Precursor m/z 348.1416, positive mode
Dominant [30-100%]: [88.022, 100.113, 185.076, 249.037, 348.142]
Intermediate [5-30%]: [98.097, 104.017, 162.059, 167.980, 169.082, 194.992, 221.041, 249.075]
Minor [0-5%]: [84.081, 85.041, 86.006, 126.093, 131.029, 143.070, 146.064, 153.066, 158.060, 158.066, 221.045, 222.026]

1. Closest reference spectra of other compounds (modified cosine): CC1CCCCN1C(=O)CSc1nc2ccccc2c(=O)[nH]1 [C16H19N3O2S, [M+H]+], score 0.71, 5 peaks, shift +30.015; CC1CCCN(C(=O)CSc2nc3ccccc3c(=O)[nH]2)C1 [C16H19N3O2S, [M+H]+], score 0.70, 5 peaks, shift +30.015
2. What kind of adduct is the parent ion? [M+H]+
3. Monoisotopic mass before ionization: 347.1337
4. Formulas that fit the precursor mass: C14H25N3O3S2 (+1.7 ppm), C12H27FNO5PS (+3.4 ppm), C19H22FNO2S (-3.5 ppm), C17H16F3N5 (-4.2 ppm); 68 CHNOPSFCl formulas within 10 ppm
5. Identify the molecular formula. C14H25N3O3S2
6. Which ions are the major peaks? 249.037 C8H13N2O3S2+, 221.041 C7H13N2O2S2+, 185.076 C8H13N2OS+, 162.059 C6H12NO2S+, 104.017 C3H6NOS+, 100.113 C6H14N+, 98.097 C6H12N+, 88.022 C3H6NS+
7. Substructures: amide, sulfonamide, thioether
8. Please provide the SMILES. S1CC(C(=O)NCC2CC2)N(S(=O)(=O)N2CCCCCC2)C1
9. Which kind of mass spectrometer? Bruker timsTOF Pro 2
10. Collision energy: 20/40/60 eV combined
11. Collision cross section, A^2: 178.0
